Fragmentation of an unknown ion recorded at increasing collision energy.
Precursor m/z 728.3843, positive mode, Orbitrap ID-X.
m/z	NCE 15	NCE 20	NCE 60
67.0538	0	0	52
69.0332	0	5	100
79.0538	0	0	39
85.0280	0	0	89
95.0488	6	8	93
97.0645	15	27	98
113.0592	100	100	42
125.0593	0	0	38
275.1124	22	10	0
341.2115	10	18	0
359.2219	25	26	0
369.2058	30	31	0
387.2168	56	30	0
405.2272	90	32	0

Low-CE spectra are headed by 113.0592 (C6H9O2+); high-CE spectra are headed by 69.0332 (C4H5O+).
Which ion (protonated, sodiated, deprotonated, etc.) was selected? [M+NH4]+. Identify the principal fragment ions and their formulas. 405.2272 C23H33O6+, 387.2168 C23H31O5+, 369.2058 C23H29O4+, 359.2219 C22H31O4+, 341.2115 C22H29O3+, 275.1124 C12H19O7+, 125.0593 C7H9O2+, 113.0592 C6H9O2+. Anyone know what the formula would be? C36H54O14. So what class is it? Steroids and steroid derivatives / Steroid lactones. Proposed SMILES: COC1CC(OC2CCC3(C=O)C4CCC5(C)C(C6=CC(=O)OC6)CCC5(O)C4CCC3(O)C2)OC(C)C1OC1OC(CO)C(O)C(O)C1O. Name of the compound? Strophanthin K. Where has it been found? Strophanthus kombe, Adonis tianschanica, Adonis mongolica.
